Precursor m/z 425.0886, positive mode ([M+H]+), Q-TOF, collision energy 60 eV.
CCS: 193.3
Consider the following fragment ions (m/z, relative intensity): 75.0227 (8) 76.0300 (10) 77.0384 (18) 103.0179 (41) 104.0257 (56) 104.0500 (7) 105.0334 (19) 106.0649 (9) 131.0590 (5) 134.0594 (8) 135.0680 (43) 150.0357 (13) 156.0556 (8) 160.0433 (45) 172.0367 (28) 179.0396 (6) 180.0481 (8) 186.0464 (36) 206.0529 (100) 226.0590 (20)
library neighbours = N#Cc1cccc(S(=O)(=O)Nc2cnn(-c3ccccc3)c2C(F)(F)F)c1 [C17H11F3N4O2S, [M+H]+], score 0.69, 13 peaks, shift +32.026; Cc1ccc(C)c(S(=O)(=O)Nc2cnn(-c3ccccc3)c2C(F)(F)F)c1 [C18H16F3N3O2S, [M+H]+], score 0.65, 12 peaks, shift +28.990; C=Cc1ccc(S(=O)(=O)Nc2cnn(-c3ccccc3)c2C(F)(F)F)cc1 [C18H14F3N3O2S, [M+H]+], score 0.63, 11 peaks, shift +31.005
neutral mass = 424.0817
candidate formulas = C18H15F3N4O3S (-0.9 ppm), C17H21N4O3PS2 (+4.8 ppm), C22H13N6O2P (-5.7 ppm), C12H22F2N2O8S2 (+6.5 ppm); 285 CHNOPSFCl formulas within 10 ppm
formula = C18H15F3N4O3S
diagnostic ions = 105.0334 = benzoyl, 77.0384 = phenyl
smiles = CNC(=O)c1ccc(S(=O)(=O)Nc2cnn(-c3ccccc3)c2C(F)(F)F)cc1
